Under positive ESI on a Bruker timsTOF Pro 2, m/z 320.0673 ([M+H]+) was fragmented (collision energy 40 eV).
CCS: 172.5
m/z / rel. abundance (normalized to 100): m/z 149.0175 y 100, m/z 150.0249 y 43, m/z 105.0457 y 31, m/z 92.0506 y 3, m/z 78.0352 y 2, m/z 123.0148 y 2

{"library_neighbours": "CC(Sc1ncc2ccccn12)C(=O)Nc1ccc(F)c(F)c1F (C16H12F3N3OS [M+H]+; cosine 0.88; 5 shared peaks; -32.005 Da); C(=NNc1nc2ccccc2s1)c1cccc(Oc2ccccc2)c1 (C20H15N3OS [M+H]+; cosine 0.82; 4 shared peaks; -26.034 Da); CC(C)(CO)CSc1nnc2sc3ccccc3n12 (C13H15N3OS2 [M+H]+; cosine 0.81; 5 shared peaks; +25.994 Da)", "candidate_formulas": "C15H11F2N3OS (+2.9 ppm), C9H13F4N3O3S (-4.2 ppm), C11H10N7O3P (+5.5 ppm), C18H10FN3S (+6.5 ppm), C9H11ClF5N5 (-7.2 ppm); 72 CHNOPSFCl formulas within 10 ppm", "formula": "C15H11F2N3OS", "smiles": "N(C(=O)CSc1ncc2ccccn12)c1ccc(F)c(F)c1"}
